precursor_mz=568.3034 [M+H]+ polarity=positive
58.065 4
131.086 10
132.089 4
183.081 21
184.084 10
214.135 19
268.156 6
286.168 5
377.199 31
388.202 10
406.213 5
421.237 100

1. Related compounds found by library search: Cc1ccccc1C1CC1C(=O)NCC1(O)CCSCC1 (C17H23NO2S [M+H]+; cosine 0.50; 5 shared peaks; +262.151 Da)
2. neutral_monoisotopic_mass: 567.2958
3. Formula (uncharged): C32H37N7O3
4. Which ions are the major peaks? 421.237 C23H29N6O2+, 268.156 C15H18N5+, 131.086 C10H11+, 58.065 C3H8N+
5. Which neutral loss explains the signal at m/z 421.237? C9H9NO
6. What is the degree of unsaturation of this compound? 18
7. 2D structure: COc1ccc(N(C(=O)Nc2c(C)cccc2C)c2cc(Nc3ccc(N4CCN(C)CC4)cc3)ncn2)c(OC)c1
8. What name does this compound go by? HG-9-91-01
9. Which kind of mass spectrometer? Orbitrap ID-X
10. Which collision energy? NCE 45%
